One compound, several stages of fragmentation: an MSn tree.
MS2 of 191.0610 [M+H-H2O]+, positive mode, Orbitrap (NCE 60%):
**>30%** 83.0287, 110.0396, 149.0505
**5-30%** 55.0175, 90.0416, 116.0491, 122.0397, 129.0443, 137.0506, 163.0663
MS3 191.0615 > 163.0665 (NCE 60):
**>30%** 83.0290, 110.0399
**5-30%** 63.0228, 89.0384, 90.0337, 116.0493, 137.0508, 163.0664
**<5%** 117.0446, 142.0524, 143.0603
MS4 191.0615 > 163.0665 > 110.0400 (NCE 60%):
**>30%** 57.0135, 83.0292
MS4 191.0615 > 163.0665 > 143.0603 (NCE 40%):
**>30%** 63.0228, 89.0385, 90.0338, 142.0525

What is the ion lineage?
C10H8FN2O+ -(CO)-> C9H8FN2+ -(C3H3N)-> C6H5FN+
C10H8FN2O+ -(CO)-> C9H8FN2+ -(FH)-> C9H7N2+
{"formula": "C10H9FN2O2", "smiles": "c12cccc(F)c1nc(CCC(=O)O)[nH]2"}
